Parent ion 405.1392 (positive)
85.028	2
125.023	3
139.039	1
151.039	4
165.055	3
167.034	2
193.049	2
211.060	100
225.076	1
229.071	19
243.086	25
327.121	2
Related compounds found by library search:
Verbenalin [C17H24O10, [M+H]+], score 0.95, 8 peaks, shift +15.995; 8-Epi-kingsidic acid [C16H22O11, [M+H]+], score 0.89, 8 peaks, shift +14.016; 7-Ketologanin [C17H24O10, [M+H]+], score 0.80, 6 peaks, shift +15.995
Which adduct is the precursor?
[M+H]+
Exact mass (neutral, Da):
404.1319
Molecular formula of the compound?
C17H24O11
Which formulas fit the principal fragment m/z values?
243.086 C11H15O6+, 229.071 C10H13O6+, 211.060 C10H11O5+, 165.055 C9H9O3+, 151.039 C8H7O3+
Which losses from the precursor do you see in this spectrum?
C6H10O5 (an anhydrohexose) to 243.086
Assign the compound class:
Lipids and lipid-like molecules > Prenol lipids > Terpene glycosides
Structure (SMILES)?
COC(=O)C1=COC(OC2OC(CO)C(O)C(O)C2O)C2C(C)CC(=O)C12O
What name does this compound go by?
Hastatoside
Known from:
Verbena officinalis, Penstemon secundiflorus, Verbena hastata and 3 more
Which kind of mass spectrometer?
Orbitrap ID-X
Energy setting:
NCE 20
